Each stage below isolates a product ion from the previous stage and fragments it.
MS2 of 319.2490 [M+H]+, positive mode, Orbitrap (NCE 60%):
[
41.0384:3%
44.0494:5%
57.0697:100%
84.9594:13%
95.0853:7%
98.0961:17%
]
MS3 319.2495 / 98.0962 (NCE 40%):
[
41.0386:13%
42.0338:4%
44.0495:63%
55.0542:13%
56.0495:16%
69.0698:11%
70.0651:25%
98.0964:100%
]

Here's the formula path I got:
C18H31N4O+, minus C12H19N3O gives C6H12N+
1. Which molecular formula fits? C18H30N4O
2. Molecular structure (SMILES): CC(C)(C)C(=O)N1CCCC(Cn2cc(C3CCCC3)nn2)C1
